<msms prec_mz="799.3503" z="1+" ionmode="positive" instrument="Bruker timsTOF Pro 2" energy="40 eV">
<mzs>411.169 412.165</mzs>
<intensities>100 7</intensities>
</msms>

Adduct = [2M+Na]+
Formula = C24H24N2O3
Rdbe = 14
